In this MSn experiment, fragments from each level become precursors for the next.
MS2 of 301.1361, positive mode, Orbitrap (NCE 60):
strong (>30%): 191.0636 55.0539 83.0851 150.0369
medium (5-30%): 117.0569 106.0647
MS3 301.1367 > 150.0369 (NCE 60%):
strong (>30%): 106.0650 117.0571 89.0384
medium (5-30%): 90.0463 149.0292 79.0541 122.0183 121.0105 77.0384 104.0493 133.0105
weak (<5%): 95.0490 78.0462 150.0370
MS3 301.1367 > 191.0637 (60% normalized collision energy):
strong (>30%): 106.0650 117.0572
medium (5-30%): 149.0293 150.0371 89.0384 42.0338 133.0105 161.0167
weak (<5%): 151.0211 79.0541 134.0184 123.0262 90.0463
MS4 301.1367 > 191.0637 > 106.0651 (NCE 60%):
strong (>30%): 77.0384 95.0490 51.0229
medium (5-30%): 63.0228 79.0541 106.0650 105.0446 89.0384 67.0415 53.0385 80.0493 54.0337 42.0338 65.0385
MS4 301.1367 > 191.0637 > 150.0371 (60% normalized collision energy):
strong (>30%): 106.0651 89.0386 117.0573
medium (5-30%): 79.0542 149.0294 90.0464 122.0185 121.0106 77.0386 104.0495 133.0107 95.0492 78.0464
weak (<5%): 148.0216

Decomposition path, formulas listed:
C17H21N2OS+ -(C7H10O)-> C10H11N2S+ -(C3H3NS)-> C7H8N+
C17H21N2OS+ -(C7H10O)-> C10H11N2S+ -(C2H3N)-> C8H8NS+
Which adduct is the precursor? [M+H]+. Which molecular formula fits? C17H20N2OS. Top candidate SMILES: Cc1nc(-c2cccc(NC(=O)C3CCCCC3)c2)cs1.
